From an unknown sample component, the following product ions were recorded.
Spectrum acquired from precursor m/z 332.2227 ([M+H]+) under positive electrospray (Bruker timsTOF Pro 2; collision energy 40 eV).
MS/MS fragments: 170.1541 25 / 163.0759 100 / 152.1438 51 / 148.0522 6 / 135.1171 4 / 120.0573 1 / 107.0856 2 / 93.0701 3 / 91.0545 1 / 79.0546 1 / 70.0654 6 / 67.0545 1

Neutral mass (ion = [M+H]+): 332.2227 - 1.0073 = 331.2154 Da.
Q: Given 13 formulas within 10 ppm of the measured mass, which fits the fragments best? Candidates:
C13H29N7OS 0.0 ppm, 47%
C20H29NO3 +2.1 ppm, 100%
C15H30ClN5O +4.6 ppm, 96%
C14H30N5O2P +5.2 ppm, 47%
C13H26FN7O2 +6.7 ppm, 50%
Since C20H29NO3 explains more fragment intensity than any rival, it was chosen (+2.1 ppm, RDBE 7).
Peak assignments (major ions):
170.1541 C10H20NO+, loss of C10H10O2
163.0759 C10H11O2+, loss of C10H19NO
152.1438 C10H18N+, loss of C10H12O3
148.0522 C9H8O2+, loss of C11H22NO
135.1171 C10H15+, loss of C10H15NO3
93.0701 C7H9+, loss of C13H21NO3
70.0654 C4H8N+, loss of C16H22O3; pyrrolinium (proline/pyrrolidine immonium)
Putative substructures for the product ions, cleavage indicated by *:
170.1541 *N1CCCC1C1CCCCC1O
163.0759 *C(=O)c1ccc(C(C)C)cc1O
152.1438 *C1CCCCC1C1CCCN1*
70.0654 *C1CCCN1*
So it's CC(C)c1ccc(C(=O)N2CCCC2C2CCCCC2O)c(O)c1, which fits C20H29NO3.
